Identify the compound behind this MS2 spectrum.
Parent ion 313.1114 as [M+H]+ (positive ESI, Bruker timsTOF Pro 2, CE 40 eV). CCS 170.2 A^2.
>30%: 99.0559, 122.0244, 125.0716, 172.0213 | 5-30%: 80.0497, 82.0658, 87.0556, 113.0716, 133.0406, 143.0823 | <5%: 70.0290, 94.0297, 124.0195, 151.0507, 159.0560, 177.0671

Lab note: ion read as [M+H]+, so M = 313.1114 - 1.0073 = 312.1041 Da.
Q: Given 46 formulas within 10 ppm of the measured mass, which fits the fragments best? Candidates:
C10H15F3N4O4 -1.3 ppm, 98%
C13H14F2N4O3 +2.3 ppm, 100%
C13H17FN4O2S -4.8 ppm, 100%
C16H13FN4O2 +6.0 ppm, 100%
C14H21N2O2PS -6.4 ppm, 99%
In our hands C13H14F2N4O3 and C16H13FN4O2 covered the product ions equally; we went with C13H14F2N4O3 (+2.3 ppm, RDBE 8).
Fragment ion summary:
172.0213 C7H4F2NO2+, loss of C6H11N3O
151.0507 C7H7N2O2+, loss of C6H8F2N2O
113.0716 C5H9N2O+, loss of C8H6F2N2O2
99.0559 C4H7N2O+, loss of C9H8F2N2O2
87.0556 C3H7N2O+, loss of C10H8F2N2O2
82.0658 C5H8N+, loss of C8H7F2N3O3
80.0497 C5H6N+, loss of C8H9F2N3O3
With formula C13H14F2N4O3, the structure that explains the spectrum is O=C(c1ccc(OC(F)F)nc1)N1CC(N2CCNC2=O)C1.
